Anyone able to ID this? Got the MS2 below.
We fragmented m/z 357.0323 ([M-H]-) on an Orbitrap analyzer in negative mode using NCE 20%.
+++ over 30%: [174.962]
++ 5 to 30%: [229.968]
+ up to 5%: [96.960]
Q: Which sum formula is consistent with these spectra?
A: C14H15ClN2O5S
Q: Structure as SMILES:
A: O=C(O)c1ccc(S(=O)(=O)N2CC(=O)N(CC3CC3)C2)cc1Cl
Q: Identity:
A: 2-chloro-4-{[3-(cyclopropylmethyl)-4-oxoimidazolidin-1-yl]sulfonyl}benzoic acid
